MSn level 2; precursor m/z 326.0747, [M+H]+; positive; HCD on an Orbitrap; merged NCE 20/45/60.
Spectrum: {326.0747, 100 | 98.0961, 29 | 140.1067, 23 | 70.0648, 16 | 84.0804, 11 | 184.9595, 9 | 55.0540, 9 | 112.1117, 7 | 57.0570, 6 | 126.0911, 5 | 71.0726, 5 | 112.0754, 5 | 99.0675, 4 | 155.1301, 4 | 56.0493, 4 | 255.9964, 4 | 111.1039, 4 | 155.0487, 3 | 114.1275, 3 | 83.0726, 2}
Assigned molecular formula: C15H20BrNO2. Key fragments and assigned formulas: 184.9595 C7H6BrO+, 140.1067 C8H14NO+, 98.0961 C6H12N+, 84.0804 C5H10N+, 70.0648 C4H8N+. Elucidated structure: CC1CCCC(C)N1C(=O)COc1ccc(Br)cc1.
